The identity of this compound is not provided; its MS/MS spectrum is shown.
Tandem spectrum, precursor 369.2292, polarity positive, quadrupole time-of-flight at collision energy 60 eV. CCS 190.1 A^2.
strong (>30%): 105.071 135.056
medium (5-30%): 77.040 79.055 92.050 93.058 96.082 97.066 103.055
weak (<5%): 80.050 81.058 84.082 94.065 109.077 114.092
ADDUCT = [M+H]+
FRAGMENTS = 135.056 C7H7N2O+; 105.071 C8H9+; 97.066 C6H9O+; 79.055 C6H7+; 77.040 C6H5+
FORMULA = C21H28N4O2
GROUPS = secondary amine; urea; benzene ring; pyridine
SMILES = CC(NC1(CNC(=O)NCc2cccnc2)CCOCC1)c1ccccc1
